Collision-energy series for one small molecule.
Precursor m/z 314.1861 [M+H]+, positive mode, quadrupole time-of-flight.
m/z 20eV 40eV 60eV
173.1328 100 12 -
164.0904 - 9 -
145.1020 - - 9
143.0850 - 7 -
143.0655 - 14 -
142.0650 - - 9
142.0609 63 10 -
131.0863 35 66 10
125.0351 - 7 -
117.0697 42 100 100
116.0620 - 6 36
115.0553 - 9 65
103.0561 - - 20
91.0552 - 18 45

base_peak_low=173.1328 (C13H17+); base_peak_high=117.0697 (C9H9+)
1. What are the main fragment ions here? 173.1328 C13H17+, 142.0609 C5H8N3O2+, 131.0863 C10H11+, 117.0697 C9H9+, 116.0620 C9H8+, 115.0553 C9H7+, 103.0561 C8H7+, 91.0552 C7H7+
2. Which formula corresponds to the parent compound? C18H23N3O2
3. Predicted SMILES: C(C(=O)NC1CC(C)(C)CCc2ccccc21)c1nnc(C)o1
